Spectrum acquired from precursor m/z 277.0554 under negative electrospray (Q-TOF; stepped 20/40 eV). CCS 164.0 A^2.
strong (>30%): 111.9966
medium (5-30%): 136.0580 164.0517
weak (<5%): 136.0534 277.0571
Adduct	[M-H]-
Neutral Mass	278.0622
Fragments	164.0517 C9H7FNO-, 136.0580 C8H7FN-
Formula	C14H12ClFN2O
Smiles	Cc1cc(CNC(=O)c2ccncc2Cl)ccc1F
